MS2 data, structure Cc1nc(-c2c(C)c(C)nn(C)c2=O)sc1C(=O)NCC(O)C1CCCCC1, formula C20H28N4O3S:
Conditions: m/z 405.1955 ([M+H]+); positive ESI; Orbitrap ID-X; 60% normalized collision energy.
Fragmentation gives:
|Mass|rel. int.|
|---|---|
|44.979|4|
|67.054|11|
|70.995|30|
|164.082|100|
|190.098|4|
|193.043|4|
|196.054|4|
|207.059|3|
|233.039|3|
|234.070|78|
|236.085|7|
|262.065|71|
